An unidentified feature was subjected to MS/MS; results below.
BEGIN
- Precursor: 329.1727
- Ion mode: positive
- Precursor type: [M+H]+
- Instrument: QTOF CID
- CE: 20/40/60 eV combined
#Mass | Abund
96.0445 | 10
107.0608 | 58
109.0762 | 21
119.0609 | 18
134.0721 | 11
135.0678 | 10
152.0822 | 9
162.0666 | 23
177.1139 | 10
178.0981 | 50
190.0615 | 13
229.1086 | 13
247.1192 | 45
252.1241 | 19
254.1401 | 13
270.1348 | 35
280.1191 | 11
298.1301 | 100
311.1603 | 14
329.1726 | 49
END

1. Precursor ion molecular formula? C16H21N6O2+
2. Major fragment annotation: 298.1301 C15H16N5O2+, 270.1348 C14H16N5O+, 252.1241 C14H14N5+, 247.1192 C12H15N4O2+, 178.0981 C9H12N3O+, 162.0666 C8H8N3O+, 109.0762 C6H9N2+, 107.0608 C6H7N2+
3. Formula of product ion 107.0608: C6H7N2+
4. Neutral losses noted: CH5N (methylamine) to 298.1301
5. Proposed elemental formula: C16H20N6O2
6. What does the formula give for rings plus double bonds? 10
7. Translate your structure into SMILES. Cc1cc(C(=O)NC2CC(=O)N(C)C2c2ccnn2C)nc(C)n1
